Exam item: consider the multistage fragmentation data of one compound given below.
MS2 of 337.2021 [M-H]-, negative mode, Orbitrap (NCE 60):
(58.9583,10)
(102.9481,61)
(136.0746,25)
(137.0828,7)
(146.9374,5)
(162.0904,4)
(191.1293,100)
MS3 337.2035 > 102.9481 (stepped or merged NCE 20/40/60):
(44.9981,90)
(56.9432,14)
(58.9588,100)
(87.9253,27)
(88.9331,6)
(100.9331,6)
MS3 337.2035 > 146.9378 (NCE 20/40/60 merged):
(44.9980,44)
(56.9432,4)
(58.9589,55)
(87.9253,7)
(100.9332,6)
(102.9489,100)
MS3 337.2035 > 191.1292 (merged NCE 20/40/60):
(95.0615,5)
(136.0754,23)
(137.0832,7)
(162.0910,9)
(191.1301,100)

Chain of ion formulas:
C20H25N4O- -(C10H10O)-> C10H15N4-
Formula	C20H26N4O
Smiles	Cc1nc(N2CCCC2)nc(C)c1NC(=O)CCCc1ccccc1
